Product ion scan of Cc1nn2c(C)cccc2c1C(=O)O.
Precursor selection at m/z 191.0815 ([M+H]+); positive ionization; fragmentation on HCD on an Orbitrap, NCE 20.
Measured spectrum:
TALL [30-100%]: m/z 191.081 [C10H11N2O2+]
MEDIUM [5-30%]: m/z 147.091 [C9H11N2+]
SHORT [0-5%]: m/z 121.076, 173.071 [C10H9N2O+]
